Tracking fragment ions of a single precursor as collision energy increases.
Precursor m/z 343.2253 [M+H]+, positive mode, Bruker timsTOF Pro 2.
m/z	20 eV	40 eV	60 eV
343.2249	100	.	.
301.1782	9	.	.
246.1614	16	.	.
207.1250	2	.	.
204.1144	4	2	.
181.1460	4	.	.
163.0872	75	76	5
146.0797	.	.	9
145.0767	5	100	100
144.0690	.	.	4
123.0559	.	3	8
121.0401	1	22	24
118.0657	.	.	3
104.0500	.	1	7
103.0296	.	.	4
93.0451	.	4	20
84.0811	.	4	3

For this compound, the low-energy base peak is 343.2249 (C18H27N6O+) and the high-energy base peak is 145.0767 (C9H9N2+).
Fragments: 246.1614 C14H20N3O+, 163.0872 C9H11N2O+, 145.0767 C9H9N2+, 121.0401 C6H5N2O+, 93.0451 C5H5N2+
Formula: C18H26N6O
Smiles: Cc1nc(C)n(C2CCCN(C(=O)c3cccnc3NC(C)C)C2)n1
Name: 3-[3-(3,5-dimethyl-1H-1,2,4-triazol-1-yl)piperidine-1-carbonyl]-N-(propan-2-yl)pyridin-2-amine
